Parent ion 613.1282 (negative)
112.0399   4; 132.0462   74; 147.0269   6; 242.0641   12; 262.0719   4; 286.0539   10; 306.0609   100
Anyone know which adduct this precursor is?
[2M-H]-
Which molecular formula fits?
C15H14FNO3S
Exercise: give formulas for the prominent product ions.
306.0609 C15H13FNO3S-, 242.0641 C14H12NOS-, 147.0269 C9H7S-, 132.0462 C5H7FNO2-, 112.0399 C5H6NO2-
Identify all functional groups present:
carboxylic acid; amide; benzene ring; pyrrolidine; thiophene
Candidate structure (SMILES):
O=C(Cc1csc2ccccc12)N1CCC(F)(C(=O)O)C1
Title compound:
1-[2-(1-benzothiophen-3-yl)acetyl]-3-fluoropyrrolidine-3-carboxylic acid
Which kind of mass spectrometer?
Bruker timsTOF Pro 2
Collision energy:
40 eV
CCS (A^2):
229.1
